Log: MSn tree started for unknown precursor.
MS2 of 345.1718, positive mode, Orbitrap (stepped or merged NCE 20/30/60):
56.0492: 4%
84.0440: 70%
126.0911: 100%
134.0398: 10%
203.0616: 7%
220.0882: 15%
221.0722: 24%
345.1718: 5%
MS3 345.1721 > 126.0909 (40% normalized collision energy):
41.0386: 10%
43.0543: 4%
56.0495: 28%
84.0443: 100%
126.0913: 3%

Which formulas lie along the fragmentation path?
C18H22FN4O2+ -(C11H10FN3O)-> C7H12NO+
ADDUCT	[M+H]+
FORMULA	C18H21FN4O2
SMILES	CC(C)N1CC(NC(=O)c2cc(-c3ccc(F)cc3)n(C)n2)CC1=O
